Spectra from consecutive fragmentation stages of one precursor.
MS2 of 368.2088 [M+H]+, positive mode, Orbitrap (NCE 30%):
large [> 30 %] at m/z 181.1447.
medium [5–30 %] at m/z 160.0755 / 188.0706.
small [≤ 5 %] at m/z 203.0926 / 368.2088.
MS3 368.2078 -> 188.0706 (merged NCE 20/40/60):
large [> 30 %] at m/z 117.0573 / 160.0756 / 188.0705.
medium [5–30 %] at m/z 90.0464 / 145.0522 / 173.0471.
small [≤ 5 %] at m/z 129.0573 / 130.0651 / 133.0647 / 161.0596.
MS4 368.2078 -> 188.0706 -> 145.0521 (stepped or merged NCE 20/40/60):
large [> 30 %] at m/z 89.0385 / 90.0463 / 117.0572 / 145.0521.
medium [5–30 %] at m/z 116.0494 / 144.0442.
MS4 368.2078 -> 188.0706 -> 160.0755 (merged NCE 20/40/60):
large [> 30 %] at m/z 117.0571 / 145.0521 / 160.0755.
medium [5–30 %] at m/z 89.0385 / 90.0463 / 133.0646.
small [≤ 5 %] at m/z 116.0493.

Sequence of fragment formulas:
C20H26N5O2+ -(C9H16N4)-> C11H10NO2+ -(C2H3O)-> C9H7NO+
C20H26N5O2+ -(C9H16N4)-> C11H10NO2+ -(CO)-> C10H10NO+
1. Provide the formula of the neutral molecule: C20H25N5O2
2. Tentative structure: CCn1cnnc1C1CCN(C(=O)Cc2c[nH]c3ccc(OC)cc23)CC1
